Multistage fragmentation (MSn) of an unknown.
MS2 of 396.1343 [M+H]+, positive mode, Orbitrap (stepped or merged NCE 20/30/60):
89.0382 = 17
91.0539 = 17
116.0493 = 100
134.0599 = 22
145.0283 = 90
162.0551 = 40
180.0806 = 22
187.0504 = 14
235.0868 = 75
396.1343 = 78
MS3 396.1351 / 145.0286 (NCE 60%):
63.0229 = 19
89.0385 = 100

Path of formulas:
C24H18N3O3+, minus C15H13N3O gives C9H5O2+
formula: C24H17N3O3
smiles: O=C(NN=Cc1ccc(OCc2ccccc2C#N)cc1)c1cc2ccccc2o1
